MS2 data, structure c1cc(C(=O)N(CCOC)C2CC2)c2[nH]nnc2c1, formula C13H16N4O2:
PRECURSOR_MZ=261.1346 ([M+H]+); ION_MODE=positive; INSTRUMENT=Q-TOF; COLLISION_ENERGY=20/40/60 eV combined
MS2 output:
strong (>30%): 146.036 [C7H4N3O+]
medium (5-30%): 229.110 [C12H13N4O+] 118.030 116.108 [C6H14NO+] 90.035 [C6H4N+]
weak (<5%): 261.136 [C13H17N4O2+] 164.047
Collision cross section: 156.1
